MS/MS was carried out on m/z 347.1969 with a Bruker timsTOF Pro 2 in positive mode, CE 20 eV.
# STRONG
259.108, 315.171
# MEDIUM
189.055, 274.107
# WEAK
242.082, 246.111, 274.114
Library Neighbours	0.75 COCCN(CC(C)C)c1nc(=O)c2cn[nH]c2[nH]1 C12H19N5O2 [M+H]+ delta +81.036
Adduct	[M+H]+
Formula	C19H26N2O4
Neutral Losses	CH4O (methanol) to 315.171
Groups	amide, methoxy, benzene ring, furan
Smiles	C(C(=O)NC(C)(C)C)N(CC)C(=O)c1oc2ccccc2c1COC
